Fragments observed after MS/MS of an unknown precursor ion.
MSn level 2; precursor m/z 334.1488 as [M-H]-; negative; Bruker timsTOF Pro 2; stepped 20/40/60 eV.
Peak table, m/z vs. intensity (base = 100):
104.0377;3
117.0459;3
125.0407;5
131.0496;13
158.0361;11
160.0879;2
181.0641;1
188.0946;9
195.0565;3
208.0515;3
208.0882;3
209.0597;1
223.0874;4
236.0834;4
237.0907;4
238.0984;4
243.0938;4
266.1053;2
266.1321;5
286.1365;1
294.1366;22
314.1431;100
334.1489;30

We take [M-H]-, so the intact neutral weighs 334.1488 + 1.0073 = 335.1561 Da.
38 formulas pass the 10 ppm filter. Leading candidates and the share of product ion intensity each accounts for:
C16H19F2N5O +0.9 ppm, 83%
C8H23F2N7O3S +2.9 ppm, 77%
C14H24F2N3O2P -4.0 ppm, 80%
Fragment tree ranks C16H19F2N5O first (+0.9 ppm, RDBE 9).
MS2 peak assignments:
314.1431 C16H17FN5O-, loss of hydrogen fluoride (FH)
294.1366 C16H16N5O-, loss of F2H2
188.0946 C9H10N5-, loss of C7H8F2O
131.0496 C9H7O-, loss of C7H11F2N5
125.0407 C7H6FO-, loss of C9H12FN5
Annotated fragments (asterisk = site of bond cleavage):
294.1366 *C1(*)CCCC1CC(=O)Nc1cccc(-c2nnnn2CC)c1
188.0946 *Nc1cccc(-c2nnnn2CC)c1
Output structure CCn1nnnc1-c1cccc(NC(=O)CC2CCCC2(F)F)c1, formula C16H19F2N5O.
